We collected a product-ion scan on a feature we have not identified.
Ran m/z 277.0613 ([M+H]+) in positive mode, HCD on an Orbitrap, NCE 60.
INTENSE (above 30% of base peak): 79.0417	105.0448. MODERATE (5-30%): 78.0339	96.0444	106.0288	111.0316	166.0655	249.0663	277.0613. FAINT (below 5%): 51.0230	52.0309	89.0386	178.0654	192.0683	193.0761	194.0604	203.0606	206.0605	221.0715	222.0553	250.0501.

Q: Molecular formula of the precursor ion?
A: C16H9N2O3+
Q: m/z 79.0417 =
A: C5H5N+
Q: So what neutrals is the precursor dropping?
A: CO (carbon monoxide) to 249.0663
Q: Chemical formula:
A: C16H8N2O3
Q: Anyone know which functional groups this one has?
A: ketone, benzene ring, pyridine
Q: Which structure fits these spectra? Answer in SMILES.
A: O=C1c2ccccc2C(=O)c2oc(-c3cccnc3)nc21
Q: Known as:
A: SJB3-019A
